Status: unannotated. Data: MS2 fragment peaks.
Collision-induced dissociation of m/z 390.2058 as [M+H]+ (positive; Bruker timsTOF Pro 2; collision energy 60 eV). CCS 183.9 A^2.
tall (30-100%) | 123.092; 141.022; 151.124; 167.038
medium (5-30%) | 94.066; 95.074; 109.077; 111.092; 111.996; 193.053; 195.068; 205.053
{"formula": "C20H28ClN5O", "smiles": "CC(Cc1c(C)nn(C)c1C)NC(=O)C1CCN(c2ccc(Cl)cn2)CC1"}
